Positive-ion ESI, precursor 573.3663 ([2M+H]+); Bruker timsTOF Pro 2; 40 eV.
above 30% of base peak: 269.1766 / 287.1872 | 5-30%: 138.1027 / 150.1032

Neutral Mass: 286.1794
Formula: C16H22N4O
Fragments: 287.1872 C16H23N4O+; 269.1766 C16H21N4+; 138.1027 C7H12N3+
Smiles: C(Nc1cc(CO)ccc1C)c1nnc2n1CCCCC2
